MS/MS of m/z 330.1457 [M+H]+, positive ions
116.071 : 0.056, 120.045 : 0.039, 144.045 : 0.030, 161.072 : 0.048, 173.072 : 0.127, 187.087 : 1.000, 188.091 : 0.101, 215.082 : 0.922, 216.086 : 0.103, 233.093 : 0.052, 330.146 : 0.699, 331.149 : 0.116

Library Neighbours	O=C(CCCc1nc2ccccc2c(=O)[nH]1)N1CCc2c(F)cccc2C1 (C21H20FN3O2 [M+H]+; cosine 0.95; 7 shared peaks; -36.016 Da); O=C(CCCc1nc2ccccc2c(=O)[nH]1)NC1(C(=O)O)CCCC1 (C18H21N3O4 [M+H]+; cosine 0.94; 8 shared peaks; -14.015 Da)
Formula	C17H19N3O4
Fragments	215.082 C12H11N2O2+, 187.087 C11H11N2O+, 173.072 C10H9N2O+
Groups	carboxylic acid, amide, benzene ring, pyrrolidine, pyrimidine
Smiles	O=C(O)C1CCCN1C(=O)CCCc1nc2ccccc2c(=O)[nH]1
Instrument	Bruker timsTOF Pro 2
Collision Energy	stepped 20/40/60 eV
